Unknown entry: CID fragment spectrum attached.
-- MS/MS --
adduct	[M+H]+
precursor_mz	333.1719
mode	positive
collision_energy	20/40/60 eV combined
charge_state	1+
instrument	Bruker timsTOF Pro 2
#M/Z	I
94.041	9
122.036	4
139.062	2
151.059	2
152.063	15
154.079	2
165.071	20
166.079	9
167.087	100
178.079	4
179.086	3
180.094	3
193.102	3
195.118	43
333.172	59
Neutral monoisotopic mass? 332.1637
Q: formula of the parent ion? C20H21N4O+
Product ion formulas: 195.118 C15H15+, 178.079 C14H10+, 167.087 C13H11+, 166.079 C13H10+, 165.071 C13H9+, 152.063 C12H8+, 122.036 C5H4N3O+, 94.041 C4H4N3+
The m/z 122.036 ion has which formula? C5H4N3O+
Product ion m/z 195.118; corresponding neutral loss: C5H6N4O
Formula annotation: C20H20N4O
Double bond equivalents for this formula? 13
Which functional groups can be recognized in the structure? amide; aniline nitrogen; benzene ring
SMILES: CC(Cc1ccc(-c2ccccc2)cc1)NC(=O)c1nccnc1N
